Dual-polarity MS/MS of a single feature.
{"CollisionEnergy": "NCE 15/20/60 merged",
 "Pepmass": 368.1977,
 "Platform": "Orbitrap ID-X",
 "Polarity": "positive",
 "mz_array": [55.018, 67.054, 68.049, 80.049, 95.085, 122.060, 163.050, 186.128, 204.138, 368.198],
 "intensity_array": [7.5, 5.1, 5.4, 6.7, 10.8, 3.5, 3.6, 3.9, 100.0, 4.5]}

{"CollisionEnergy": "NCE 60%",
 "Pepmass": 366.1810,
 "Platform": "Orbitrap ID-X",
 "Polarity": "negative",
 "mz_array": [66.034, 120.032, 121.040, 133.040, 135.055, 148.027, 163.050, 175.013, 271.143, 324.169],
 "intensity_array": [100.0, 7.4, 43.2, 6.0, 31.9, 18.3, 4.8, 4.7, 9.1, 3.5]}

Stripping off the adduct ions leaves 367.1904 from 368.1977 as [M+H]+, 367.1883 from 366.1810 as [M-H]-.
What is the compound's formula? C21H25N3O3
Can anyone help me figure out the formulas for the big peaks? from the [M+H]+ precursor, 204.138 C13H18NO+, 95.085 C7H11+, 80.049 C5H6N+, 68.049 C4H6N+, 67.054 C5H7+
Canonical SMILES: O=C(CC1(Cn2cccc2)CCCCC1)Nc1ccc2c(c1)OCC(=O)N2
